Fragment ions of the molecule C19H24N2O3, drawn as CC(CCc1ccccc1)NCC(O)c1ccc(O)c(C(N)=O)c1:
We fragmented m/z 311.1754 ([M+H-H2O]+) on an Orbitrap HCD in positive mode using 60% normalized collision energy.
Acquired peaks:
65.038; 2 / 79.054; 5 / 91.054; 100 / 106.065; 12 / 107.049; 5 / 116.049; 3 / 134.060; 20 / 135.044; 3 /
162.055; 25
